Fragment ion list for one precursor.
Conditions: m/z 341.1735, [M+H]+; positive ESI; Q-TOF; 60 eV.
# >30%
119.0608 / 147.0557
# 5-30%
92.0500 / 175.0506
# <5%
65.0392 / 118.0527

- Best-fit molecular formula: C17H20N6O2
- What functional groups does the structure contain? amide; benzene ring; piperidine; imidazole
- What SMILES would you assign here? Cn1c(=O)[nH]c2ccc(C(=O)N3CCC(Cn4cncn4)CC3)cc21
- Identified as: 1-methyl-6-{4-[(1H-1,2,4-triazol-1-yl)methyl]piperidine-1-carbonyl}-2,3-dihydro-1H-1,3-benzodiazol-2-one
